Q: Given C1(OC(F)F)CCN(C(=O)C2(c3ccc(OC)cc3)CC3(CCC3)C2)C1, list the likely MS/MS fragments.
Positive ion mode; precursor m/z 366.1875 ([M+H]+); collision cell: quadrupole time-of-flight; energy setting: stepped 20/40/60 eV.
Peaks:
peak_mz	rel_int %
121.066	24
133.065	24
144.058	9
159.081	27
187.112	13
201.128	33
229.124	6
366.188	100
Collision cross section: 185.0
